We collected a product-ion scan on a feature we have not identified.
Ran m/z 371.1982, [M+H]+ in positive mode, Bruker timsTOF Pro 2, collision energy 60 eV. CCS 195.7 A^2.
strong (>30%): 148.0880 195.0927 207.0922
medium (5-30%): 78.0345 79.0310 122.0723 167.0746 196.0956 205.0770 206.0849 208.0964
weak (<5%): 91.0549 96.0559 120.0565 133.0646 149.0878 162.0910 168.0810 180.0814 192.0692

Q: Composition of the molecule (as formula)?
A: C22H22N6
Q: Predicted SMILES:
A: c1ccc(-c2nc3ccccn3c2CN2CCN(c3ncccn3)CC2)cc1
Q: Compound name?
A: 2-[4-({2-phenylimidazo[1,2-a]pyridin-3-yl}methyl)piperazin-1-yl]pyrimidine
